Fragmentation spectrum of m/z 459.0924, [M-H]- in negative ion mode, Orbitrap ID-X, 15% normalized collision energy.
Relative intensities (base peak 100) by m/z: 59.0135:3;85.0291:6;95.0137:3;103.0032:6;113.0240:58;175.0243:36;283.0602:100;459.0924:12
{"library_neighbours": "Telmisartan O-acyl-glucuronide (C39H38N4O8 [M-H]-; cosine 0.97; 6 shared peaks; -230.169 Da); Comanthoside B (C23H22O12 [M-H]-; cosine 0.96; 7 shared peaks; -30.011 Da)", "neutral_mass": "460.1006", "formula": "C22H20O11", "fragments": "283.0602 C16H11O5-, 175.0243 C6H7O6-, 113.0240 C5H5O3-", "diagnostic_ions": "175.0243 = glucuronate minus water; 113.0240 = hexuronic-acid or hexose ring fragment; 59.0135 = acetate or sugar cross-ring ion", "class": "Phenylpropanoids and polyketides > Flavonoids > Flavonoid glycosides", "np_class": "Shikimates and Phenylpropanoids / Flavonoids / Flavones", "groups": "carboxylic acid; phenol; alcohol; methoxy; glycoside; benzene ring", "smiles": "COc1c(OC2OC(C(=O)O)C(O)C(O)C2O)cc(O)c2c(=O)cc(-c3ccccc3)oc12", "name": "Wogonoside", "main_family": "Lamiaceae"}
